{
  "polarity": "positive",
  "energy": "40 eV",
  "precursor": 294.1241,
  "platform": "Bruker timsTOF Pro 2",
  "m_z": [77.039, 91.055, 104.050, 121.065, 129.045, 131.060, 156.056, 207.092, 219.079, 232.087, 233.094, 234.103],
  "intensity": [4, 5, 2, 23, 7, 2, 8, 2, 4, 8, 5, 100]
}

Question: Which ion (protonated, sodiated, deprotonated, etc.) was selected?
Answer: [M+H]+
Question: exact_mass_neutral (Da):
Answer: 293.1164
Question: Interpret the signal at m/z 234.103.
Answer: C15H12N3+
Question: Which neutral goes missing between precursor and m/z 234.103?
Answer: C2H4O2
Question: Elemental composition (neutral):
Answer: C17H15N3O2
Question: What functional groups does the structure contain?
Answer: amide, methoxy, benzene ring
Question: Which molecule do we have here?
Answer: 2-methoxy-2-phenyl-N-(quinoxalin-6-yl)acetamide
Question: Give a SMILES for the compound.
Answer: COC(C(=O)Nc1ccc2nccnc2c1)c1ccccc1
